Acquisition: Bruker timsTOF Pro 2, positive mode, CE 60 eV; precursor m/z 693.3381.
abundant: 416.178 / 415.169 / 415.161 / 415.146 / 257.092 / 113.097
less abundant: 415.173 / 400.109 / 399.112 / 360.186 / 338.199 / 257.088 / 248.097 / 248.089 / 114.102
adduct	[2M+Na]+
formula	C19H21N5O
groups	benzene ring; morpholine; pyrazole
smiles	Cc1cc(C)n(-c2ccc(N3CCOC(c4ccccc4)C3)nn2)n1
